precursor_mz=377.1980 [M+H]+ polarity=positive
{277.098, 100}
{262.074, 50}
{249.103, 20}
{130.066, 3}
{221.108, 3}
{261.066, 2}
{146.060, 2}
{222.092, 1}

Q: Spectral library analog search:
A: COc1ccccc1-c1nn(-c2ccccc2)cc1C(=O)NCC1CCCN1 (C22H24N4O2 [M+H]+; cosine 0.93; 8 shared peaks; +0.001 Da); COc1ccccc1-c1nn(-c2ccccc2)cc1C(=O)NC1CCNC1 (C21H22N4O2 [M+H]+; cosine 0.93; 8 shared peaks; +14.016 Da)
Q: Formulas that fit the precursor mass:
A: C13H26FN8O2P (+1.8 ppm), C22H24N4O2 (+2.1 ppm), C11H24N10O5 (-6.4 ppm), C10H21F5N10 (+9.7 ppm); 70 CHNOPSFCl formulas within 10 ppm
Q: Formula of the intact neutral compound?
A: C22H24N4O2
Q: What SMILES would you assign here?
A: COc1ccccc1-c1nn(-c2ccccc2)cc1C(=O)N(C)C1CCNC1
Q: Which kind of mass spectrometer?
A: Bruker timsTOF Pro 2
Q: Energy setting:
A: 40 eV
Q: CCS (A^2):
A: 194.0
